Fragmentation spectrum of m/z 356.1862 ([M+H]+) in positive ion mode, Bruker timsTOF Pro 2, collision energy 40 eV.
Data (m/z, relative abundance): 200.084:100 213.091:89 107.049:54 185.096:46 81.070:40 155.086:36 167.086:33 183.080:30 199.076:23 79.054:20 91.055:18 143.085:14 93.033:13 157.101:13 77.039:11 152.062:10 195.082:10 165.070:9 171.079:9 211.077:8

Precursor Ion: C21H26NO4+
Formula: C21H25NO4
Rdbe: 10
Smiles: Cc1ccc(Oc2ccc(OCC(=O)NC3CCC(O)CC3)cc2)cc1
